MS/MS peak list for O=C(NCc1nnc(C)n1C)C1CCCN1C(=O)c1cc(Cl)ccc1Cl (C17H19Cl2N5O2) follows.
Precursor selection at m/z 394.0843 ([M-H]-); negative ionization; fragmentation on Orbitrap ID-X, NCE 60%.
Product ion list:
220.085 (999, C9H10N5O2-), 55.030 (160), 41.998 (364, CNO-)
